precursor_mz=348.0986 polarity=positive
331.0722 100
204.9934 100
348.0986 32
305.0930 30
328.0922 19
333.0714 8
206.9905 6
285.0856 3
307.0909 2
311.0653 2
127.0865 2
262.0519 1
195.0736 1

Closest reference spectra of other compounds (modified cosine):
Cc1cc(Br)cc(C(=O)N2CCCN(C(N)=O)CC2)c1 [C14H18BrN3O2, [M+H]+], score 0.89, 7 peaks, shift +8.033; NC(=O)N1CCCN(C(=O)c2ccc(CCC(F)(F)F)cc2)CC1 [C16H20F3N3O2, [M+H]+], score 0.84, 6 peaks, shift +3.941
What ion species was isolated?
[M+H]+
If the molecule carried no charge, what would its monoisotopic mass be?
347.0915
Candidate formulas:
C14H16F3N3O2S (-0.6 ppm), C9H22N3O7PS (-0.8 ppm), C19H13N3O4 (+2.1 ppm); 89 CHNOPSFCl formulas within 10 ppm
Suggest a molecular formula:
C14H16F3N3O2S
Ion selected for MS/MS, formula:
C14H17F3N3O2S+
Which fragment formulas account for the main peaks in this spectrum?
331.0722 C14H14F3N2O2S+; 328.0922 C14H16F2N3O2S+; 305.0930 C13H16F3N2OS+; 204.9934 C8H4F3OS+
Structure, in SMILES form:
NC(=O)N1CCCN(C(=O)c2ccccc2SC(F)(F)F)CC1
Instrument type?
Bruker timsTOF Pro 2
Which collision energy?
20 eV
CCS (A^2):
163.8
